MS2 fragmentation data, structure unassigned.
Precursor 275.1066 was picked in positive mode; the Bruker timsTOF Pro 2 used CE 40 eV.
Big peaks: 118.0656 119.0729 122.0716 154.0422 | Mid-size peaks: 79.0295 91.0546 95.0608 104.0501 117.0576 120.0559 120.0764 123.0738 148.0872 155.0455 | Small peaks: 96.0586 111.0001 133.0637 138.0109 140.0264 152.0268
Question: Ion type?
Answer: [M+H]+
Question: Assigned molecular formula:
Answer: C14H15ClN4
Question: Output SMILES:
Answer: Clc1cccc(N2CCN(c3cnccn3)CC2)c1
Question: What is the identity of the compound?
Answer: 2-[4-(3-chlorophenyl)piperazin-1-yl]pyrazine
